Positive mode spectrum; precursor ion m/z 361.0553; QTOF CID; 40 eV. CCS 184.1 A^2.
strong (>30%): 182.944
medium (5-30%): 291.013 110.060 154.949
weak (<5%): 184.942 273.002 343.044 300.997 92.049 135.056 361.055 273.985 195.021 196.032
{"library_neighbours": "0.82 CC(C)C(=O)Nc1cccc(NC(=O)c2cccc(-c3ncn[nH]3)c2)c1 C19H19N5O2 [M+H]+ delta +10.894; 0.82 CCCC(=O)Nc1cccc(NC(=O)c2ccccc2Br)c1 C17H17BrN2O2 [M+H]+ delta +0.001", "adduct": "[M+H]+", "neutral_mass": "360.0473", "formula": "C17H17BrN2O2", "fragments": "343.044 C17H16BrN2O+, 291.013 C13H12BrN2O+, 273.002 C13H10BrN2+, 182.944 C7H4BrO+, 154.949 C6H4Br+", "rdbe": "10", "smiles": "CC(C)C(=O)Nc1cccc(NC(=O)c2ccccc2Br)c1"}
